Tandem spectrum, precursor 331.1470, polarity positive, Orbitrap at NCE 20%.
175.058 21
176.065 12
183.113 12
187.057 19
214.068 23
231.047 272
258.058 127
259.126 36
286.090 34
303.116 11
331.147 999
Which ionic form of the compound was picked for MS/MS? [M+H]+. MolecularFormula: C18H22N2O2S. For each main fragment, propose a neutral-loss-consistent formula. 259.126 C15H19N2S+, 258.058 C14H12NO2S+, 231.047 C13H11O2S+. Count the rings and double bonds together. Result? 9. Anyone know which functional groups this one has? ester; tertiary amine; nitrile; benzene ring; thiophene. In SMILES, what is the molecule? CCOC(=O)C(C#N)(CCN(C)C)c1csc2ccc(C)cc12.
